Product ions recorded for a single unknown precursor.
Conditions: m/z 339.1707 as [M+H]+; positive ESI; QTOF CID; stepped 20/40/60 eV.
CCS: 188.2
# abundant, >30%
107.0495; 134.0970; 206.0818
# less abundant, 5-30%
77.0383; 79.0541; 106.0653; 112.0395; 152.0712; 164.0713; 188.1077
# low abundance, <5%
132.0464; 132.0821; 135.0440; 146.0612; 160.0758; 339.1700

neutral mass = 338.1630
precursor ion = C20H23N2O3+
fragments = 206.0818 C11H12NO3+, 164.0713 C9H10NO2+, 152.0712 C8H10NO2+, 134.0970 C9H12N+, 112.0395 C5H6NO2+, 107.0495 C7H7O+, 106.0653 C7H8N+, 77.0383 C6H5+
diagnostic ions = 77.0383 = phenyl
formula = C20H22N2O3
rdbe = 11
groups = amide, benzene ring
smiles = O=C(COc1ccccc1)NCCC(=O)N1CCCc2ccccc21
